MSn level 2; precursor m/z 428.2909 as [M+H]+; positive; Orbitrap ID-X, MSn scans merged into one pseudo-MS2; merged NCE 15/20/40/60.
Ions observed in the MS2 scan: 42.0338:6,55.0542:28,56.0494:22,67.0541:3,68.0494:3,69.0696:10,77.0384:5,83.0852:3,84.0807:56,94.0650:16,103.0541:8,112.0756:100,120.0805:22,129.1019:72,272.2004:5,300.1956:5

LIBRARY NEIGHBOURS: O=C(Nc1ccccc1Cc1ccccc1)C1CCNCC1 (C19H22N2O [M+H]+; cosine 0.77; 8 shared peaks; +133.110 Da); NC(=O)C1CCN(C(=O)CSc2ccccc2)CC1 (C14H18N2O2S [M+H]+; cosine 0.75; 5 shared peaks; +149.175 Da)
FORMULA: C25H37N3O3
FRAGMENTS: 129.1019 C6H13N2O+; 112.0756 C6H10NO+; 84.0807 C5H10N+; 56.0494 C3H6N+; 55.0542 C4H7+
CLASS: Organic acids and derivatives > Carboxylic acids and derivatives
SMILES: CC(C)C1CCC(C(=O)NC(Cc2ccccc2)C(=O)N2CCC(C(N)=O)CC2)CC1
